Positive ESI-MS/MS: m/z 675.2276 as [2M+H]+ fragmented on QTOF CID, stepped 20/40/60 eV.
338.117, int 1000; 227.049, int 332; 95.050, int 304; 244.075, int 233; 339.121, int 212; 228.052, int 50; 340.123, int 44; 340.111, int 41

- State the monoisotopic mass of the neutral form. 337.1096
- Which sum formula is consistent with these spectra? C15H19N3O4S
- Label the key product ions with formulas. 338.117 C15H20N3O4S+; 227.049 C9H11N2O3S+; 95.050 C6H7O+
- Equivalents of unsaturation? 8
- Common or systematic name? 1-(1,1-dioxo-1lambda6-thiolan-3-yl)-N-[2-(furan-2-yl)ethyl]-5-methyl-1H-pyrazole-4-carboxamide
- Annotated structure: Cc1c(C(=O)NCCc2ccco2)cnn1C1CCS(=O)(=O)C1
